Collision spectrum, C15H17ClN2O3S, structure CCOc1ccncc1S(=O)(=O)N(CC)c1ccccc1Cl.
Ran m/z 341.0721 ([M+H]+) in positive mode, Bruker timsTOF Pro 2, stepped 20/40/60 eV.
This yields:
mz <- c(140.027, 155.050, 313.041, 341.073, 154.042)
height <- c(1.00, 0.37, 0.31, 0.25, 0.05)
